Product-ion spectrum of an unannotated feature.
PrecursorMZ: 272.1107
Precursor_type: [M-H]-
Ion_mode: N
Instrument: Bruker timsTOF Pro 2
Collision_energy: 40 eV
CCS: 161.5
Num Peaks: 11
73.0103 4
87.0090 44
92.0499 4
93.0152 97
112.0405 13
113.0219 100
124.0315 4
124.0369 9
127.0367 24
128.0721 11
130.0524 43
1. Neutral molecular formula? C13H17F2NO3
2. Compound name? 3-{[(2,6-difluorophenyl)methyl](ethyl)amino}-2-hydroxy-2-methylpropanoic acid
3. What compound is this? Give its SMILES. CCN(Cc1c(F)cccc1F)CC(C)(O)C(=O)O
